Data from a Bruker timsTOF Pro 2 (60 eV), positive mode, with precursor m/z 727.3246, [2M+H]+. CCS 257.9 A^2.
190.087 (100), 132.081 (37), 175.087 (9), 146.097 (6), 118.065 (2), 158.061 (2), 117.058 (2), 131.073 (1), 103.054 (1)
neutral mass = 363.1583
formula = C21H21N3O3
fragments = 190.087 C11H12NO2+, 175.087 C10H11N2O+, 146.097 C10H12N+, 132.081 C9H10N+
name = 5-methyl-N-{1-[3-(2-oxo-1,3-oxazolidin-3-yl)phenyl]ethyl}-1H-indole-2-carboxamide
smiles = Cc1ccc2[nH]c(C(=O)NC(C)c3cccc(N4CCOC4=O)c3)cc2c1
